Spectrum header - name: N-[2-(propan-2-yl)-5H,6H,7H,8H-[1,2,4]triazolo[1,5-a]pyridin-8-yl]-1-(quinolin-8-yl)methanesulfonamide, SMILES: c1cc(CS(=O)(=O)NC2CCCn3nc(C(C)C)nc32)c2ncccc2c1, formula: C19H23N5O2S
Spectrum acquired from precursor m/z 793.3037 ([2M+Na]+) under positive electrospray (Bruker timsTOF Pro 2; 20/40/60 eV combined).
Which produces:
m/z = 142.0658; rel_int = 0.02
m/z = 182.0580; rel_int = 0.04
m/z = 249.0783; rel_int = 0.11
m/z = 408.1463; rel_int = 1.00
CCS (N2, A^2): 265.7
